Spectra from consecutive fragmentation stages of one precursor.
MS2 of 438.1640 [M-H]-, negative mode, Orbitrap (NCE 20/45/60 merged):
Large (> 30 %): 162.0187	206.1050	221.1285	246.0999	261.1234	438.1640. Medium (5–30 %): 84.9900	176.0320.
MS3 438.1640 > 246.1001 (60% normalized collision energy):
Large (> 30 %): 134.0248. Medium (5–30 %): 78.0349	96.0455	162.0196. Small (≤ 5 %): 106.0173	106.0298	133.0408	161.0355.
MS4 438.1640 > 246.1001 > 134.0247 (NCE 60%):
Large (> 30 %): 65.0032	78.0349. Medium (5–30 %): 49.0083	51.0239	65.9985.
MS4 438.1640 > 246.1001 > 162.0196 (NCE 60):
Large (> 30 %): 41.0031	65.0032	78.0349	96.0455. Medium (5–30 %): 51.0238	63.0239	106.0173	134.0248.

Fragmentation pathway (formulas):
C21H23F3N3O4- -(C8H9F3NO)-> C13H14N2O3- -(C6H10NO)-> C7H4NO2-
C21H23F3N3O4- -(C8H9F3NO)-> C13H14N2O3- -(C5H10N)-> C8H4NO3-
Elemental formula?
C21H24F3N3O4
2D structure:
COc1cn(CC(=O)Nc2ccc(OC(F)(F)F)cc2)c(CN2CCCCC2)cc1=O
